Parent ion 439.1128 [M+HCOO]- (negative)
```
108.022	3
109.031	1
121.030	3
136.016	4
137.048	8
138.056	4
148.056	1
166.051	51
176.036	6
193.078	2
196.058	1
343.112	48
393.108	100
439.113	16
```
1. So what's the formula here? C19H17F3N2O4
2. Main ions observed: 393.108 C19H16F3N2O4-, 166.051 C8H8NO3-, 138.056 C7H8NO2-, 137.048 C7H7NO2-, 136.016 C7H4O3-
3. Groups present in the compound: urea; benzene ring; aryl fluoride
4. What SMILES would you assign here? O=C(NCc1cc2c(cc1OC(F)F)OCO2)NC1CCc2cc(F)ccc21
5. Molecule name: 3-{[6-(difluoromethoxy)-1,3-dioxaindan-5-yl]methyl}-1-(5-fluoro-2,3-dihydro-1H-inden-1-yl)urea
6. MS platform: Bruker timsTOF Pro 2
7. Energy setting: 20/40/60 eV combined
8. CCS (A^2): 194.4
